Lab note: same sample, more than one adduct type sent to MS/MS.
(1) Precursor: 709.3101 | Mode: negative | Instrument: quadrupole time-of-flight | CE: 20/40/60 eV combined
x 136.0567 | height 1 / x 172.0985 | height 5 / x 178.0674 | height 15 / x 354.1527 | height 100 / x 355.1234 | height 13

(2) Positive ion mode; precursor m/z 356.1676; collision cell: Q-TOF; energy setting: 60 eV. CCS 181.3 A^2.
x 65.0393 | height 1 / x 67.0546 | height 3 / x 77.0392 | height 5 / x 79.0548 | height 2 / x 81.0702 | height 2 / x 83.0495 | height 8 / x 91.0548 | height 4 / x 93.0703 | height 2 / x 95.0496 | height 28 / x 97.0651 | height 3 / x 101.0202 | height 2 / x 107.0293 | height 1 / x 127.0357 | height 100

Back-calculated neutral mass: 355.1587 from 709.3101 as [2M-H]-, 355.1603 from 356.1676 as [M+H]+.
- Best-fit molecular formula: C18H23F2NO4
- Fragmentation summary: from the [M+H]+ precursor, 127.0357 C7H5F2+, 97.0651 C6H9O+, 95.0496 C6H7O+, 91.0548 C7H7+, 83.0495 C5H7O+
- Write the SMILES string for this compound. O=C(CCCc1c(F)cccc1F)NCC(C(=O)O)C1CCOCC1
